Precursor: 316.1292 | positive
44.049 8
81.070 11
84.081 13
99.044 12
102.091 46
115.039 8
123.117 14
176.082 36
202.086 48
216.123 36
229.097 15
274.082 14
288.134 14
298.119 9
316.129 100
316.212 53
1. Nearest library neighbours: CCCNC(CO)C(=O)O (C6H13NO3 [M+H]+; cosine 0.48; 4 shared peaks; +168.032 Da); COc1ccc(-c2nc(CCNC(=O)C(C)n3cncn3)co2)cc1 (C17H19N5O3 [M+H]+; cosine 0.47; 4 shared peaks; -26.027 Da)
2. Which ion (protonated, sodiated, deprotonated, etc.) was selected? [M+H-H2O]+
3. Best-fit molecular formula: C16H19N3O5
4. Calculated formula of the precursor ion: C16H18N3O4+
5. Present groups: lactam, alcohol, methoxy, pyrimidine
6. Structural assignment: COC1=Cc2c(nc3n(c2=O)C(C)C(=O)NC3(O)C(C)C)OC=C1
7. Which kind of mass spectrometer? Orbitrap ID-X
8. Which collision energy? merged NCE 20/30/60
